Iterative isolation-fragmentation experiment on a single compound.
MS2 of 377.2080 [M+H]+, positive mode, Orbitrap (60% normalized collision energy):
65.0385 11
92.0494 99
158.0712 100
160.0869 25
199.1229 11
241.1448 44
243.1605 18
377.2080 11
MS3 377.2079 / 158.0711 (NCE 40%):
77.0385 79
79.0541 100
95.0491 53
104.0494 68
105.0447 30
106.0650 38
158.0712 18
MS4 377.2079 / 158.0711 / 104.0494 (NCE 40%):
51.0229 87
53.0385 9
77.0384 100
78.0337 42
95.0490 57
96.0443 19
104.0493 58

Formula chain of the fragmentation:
C21H25N6O+, minus C12H17N3O gives C9H8N3+, minus C2H2N2 gives C7H6N+
{"formula": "C21H24N6O", "smiles": "Cc1cc(C)c2c(N3CCCCC3)nc(C(=O)NCc3cccnc3)nc2n1", "name": "5,7-DIMETHYL-4-(PIPERIDIN-1-YL)-N-[(PYRIDIN-3-YL)METHYL]PYRIDO[2,3-D]PYRIMIDINE-2-CARBOXAMIDE"}
